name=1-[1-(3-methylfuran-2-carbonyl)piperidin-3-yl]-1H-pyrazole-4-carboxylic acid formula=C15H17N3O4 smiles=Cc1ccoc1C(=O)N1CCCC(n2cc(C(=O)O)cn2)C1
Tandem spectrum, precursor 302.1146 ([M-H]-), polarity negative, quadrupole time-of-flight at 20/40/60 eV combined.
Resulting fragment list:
weak (0-5%): 147.0578 [C8H7N2O-]
medium (5-30%): 258.1251 [C14H16N3O2-], 81.0340 [C5H5O-], 176.0815
strong (30-100%): 67.0303 [C3H3N2-], 302.1164 [C15H16N3O4-]
CCS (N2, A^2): 178.6
